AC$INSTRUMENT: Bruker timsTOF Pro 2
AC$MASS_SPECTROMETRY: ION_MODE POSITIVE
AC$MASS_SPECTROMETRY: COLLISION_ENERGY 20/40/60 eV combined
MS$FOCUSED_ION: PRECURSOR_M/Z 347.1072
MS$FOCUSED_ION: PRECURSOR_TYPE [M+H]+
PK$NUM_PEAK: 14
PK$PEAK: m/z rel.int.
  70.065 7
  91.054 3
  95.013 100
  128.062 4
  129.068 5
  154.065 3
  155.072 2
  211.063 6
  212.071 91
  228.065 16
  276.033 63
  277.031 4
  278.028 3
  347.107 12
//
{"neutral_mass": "346.0987", "precursor_ion": "C17H19N2O4S+", "fragments": "276.033 C13H10NO4S+; 212.071 C13H10NO2+; 95.013 C5H3O2+", "neutral_losses": "C4H9N (pyrrolidine) to 276.033", "diagnostic_ions": "91.054 = benzyl/tropylium, 70.065 = pyrrolinium (proline/pyrrolidine immonium)", "formula": "C17H18N2O4S", "rdbe": "10", "groups": "amide; sulfonamide; benzene ring; pyrrolidine; furan", "smiles": "O=C(c1ccco1)N1CCc2cc(S(=O)(=O)N3CCCC3)ccc21"}
